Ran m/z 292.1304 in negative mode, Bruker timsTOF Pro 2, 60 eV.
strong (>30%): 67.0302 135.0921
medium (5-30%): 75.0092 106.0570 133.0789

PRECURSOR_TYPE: [M-H]-. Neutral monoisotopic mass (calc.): 293.1376. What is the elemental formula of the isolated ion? C14H18N3O4-. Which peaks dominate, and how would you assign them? 135.0921 C8H11N2-; 133.0789 C8H9N2-; 75.0092 C2H3O3-; 67.0302 C3H3N2-. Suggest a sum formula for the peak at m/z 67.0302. C3H3N2-. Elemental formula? C14H19N3O4. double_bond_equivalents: 7. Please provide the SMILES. O=C(NC1CCOC1C(=O)O)c1ccn(C2CCCC2)n1.
